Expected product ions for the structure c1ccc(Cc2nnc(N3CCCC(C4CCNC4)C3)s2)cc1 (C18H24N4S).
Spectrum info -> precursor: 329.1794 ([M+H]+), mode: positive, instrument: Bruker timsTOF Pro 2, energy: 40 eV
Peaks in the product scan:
strong (>30%): 329.1796 [C18H25N4S+] 138.1284 [C9H16N+] 300.1526 [C17H22N3S+] 204.0596 [C10H10N3S+]
medium (5-30%): 192.0594 [C9H10N3S+] 109.1016 [C8H13+] 91.0544 [C7H7+] 312.1526 [C18H22N3S+] 136.1125 [C9H14N+] 218.0750 [C11H12N3S+] 180.1500 110.0974 [C7H12N+]
Collision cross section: 180.2
